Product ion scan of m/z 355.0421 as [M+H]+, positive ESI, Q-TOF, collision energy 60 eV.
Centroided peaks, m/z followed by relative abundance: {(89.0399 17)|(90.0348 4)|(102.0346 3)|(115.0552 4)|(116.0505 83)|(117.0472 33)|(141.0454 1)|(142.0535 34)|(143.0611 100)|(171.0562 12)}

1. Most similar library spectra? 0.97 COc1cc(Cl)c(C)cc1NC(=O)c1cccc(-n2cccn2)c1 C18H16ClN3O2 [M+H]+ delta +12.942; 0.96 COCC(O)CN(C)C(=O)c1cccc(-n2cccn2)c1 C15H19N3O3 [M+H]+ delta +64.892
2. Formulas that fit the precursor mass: C17H11ClN4OS (+1.7 ppm), C12H16FO7PS (+2.8 ppm), C17H10F4O2S (+3.0 ppm), C11H19Cl2F2O4P (-5.0 ppm), C10H14ClF3O8 (+5.3 ppm); 158 CHNOPSFCl formulas within 10 ppm
3. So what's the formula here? C17H11ClN4OS
4. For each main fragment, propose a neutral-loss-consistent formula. 143.0611 C9H7N2+, 90.0348 C6H4N+, 89.0399 C7H5+
5. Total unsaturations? 14
6. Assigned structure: O=C(Nc1nc2ccc(Cl)cc2s1)c1cccc(-n2cccn2)c1
